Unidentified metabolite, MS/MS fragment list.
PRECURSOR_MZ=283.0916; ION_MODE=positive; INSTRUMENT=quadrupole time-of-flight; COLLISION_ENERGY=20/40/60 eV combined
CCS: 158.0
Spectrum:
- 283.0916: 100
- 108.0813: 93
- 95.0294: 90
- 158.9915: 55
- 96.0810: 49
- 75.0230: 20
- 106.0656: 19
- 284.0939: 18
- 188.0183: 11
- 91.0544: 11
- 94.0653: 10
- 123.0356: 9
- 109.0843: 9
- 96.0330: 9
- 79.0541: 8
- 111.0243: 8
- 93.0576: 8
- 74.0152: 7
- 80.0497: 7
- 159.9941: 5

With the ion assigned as [M+H]+, the free molecule has mass 283.0916 - 1.0073 = 282.0843.
35 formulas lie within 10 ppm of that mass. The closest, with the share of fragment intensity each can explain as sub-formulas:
C13H15FN2O2S +1.8 ppm, 94%
C10H16F2N2O3S -2.3 ppm, 88%
C8H16ClFN6S +4.8 ppm, 87%
C10H13F3N2O4 +5.6 ppm, 84%
C10H14ClF3N4 -5.6 ppm, 86%
Fragments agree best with C13H15FN2O2S, which has 7 rings plus double bonds and a +1.8 ppm error.
Top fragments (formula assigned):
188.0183 C7H7FNO2S+, loss of C6H9N
158.9915 C6H4FO2S+, loss of C7H12N2
108.0813 C7H10N+, loss of C6H6FNO2S
106.0656 C7H8N+, loss of C6H8FNO2S
96.0810 C6H10N+, loss of C7H6FNO2S
95.0294 C6H4F+, loss of C7H12N2O2S
94.0653 C6H8N+, loss of C7H8FNO2S
79.0541 C6H7+, loss of C7H9FN2O2S
75.0230 C6H3+, loss of C7H13FN2O2S
Fragment-to-structure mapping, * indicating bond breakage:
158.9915 *S(=O)(=O)c1ccccc1F
96.0810 *CCN(*)CC1CC1
95.0294 *c1ccccc1F
94.0653 *CCN(*)CC1CC1
Identified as c1cccc(S(=O)(=O)N(CCC#N)CC2CC2)c1F (molecular formula C13H15FN2O2S).
